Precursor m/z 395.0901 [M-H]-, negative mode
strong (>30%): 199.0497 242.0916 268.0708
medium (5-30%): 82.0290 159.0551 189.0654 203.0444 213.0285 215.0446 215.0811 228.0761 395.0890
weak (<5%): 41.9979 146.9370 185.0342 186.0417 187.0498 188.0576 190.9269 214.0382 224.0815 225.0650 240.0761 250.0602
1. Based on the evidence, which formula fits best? C20H17ClN4O3
2. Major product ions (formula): 268.0708 C14H10N3O3-, 242.0916 C13H12N3O2-, 228.0761 C12H10N3O2-, 215.0446 C11H7N2O3-, 199.0497 C11H7N2O2-, 189.0654 C10H9N2O2-, 159.0551 C9H7N2O-, 82.0290 C4H4NO-
3. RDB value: 14
4. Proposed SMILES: O=C(Cn1c(=O)cnc2cc(C(=O)NC3CC3)ccc21)Nc1ccc(Cl)cc1
5. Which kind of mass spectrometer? Orbitrap ID-X
6. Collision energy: 20% (normalized)
